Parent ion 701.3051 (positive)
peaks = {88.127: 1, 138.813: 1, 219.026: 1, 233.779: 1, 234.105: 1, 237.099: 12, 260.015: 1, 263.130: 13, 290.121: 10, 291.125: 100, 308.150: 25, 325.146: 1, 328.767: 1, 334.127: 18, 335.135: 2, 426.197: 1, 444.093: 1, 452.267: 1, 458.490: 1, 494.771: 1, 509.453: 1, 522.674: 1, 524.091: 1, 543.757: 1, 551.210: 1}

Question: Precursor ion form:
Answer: [2M+H]+
Question: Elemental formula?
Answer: C18H18N6O2
Question: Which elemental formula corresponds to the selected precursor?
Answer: C36H37N12O4+
Question: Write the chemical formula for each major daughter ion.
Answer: 308.150 C17H18N5O+, 291.125 C17H15N4O+, 263.130 C16H15N4+
Question: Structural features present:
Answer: amide, urea, benzene ring
Question: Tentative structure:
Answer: Cc1nc(-c2cccc(NC(=O)c3ccc(CNC(N)=O)cc3)c2)n[nH]1
Question: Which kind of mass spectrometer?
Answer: Bruker timsTOF Pro 2
Question: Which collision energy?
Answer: 60 eV
Question: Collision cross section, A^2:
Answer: 198.4
